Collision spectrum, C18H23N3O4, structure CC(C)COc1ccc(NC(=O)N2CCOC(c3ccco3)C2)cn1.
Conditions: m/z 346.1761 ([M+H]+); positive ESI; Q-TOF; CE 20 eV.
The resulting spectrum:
137.0348:34[C6H5N2O2+] 154.0867:37[C8H12NO2+] 193.0975:12[C10H13N2O2+] 290.1139:100[C14H16N3O4+] 346.1763:41[C18H24N3O4+]
